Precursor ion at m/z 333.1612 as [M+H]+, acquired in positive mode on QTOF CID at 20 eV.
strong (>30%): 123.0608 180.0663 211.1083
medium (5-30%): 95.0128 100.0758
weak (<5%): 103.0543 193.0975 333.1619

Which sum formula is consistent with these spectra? C18H21FN2O3
Enter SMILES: CC(c1ccc(F)cc1)N(C)C(=O)CCCNC(=O)c1ccco1
